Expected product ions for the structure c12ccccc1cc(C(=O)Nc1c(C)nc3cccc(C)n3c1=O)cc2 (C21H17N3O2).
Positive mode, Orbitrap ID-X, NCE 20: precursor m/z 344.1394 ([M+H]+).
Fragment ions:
147.0915/99 <C9H11N2+>
155.0489/92 <C11H7O+>
300.1495/39 <C20H18N3+>
326.1286/47 <C21H16N3O+>
344.1387/100 <C21H18N3O2+>
